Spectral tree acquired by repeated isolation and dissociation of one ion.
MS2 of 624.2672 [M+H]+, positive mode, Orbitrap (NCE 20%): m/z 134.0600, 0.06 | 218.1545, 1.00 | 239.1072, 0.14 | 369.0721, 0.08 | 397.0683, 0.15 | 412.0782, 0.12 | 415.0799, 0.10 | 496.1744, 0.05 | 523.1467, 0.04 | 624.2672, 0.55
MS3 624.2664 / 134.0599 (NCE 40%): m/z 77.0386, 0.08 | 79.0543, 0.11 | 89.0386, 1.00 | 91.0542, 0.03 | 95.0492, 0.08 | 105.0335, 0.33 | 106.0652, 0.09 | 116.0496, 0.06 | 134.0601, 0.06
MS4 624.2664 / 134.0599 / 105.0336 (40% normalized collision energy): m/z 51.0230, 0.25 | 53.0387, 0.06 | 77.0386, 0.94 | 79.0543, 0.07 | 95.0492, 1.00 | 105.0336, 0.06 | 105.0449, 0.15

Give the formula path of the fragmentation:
C32H42N5O4S2+, minus C24H34N4O3S2 gives C8H8NO+, minus CH3N gives C7H5O+
Question: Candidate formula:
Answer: C32H41N5O4S2
Question: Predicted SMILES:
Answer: COc1cc(C)c(Sc2cnc(NC(=O)c3ccc(CNC(C)C(C)(C)C)cc3)s2)cc1C(=O)N1CCN(C(C)=O)CC1
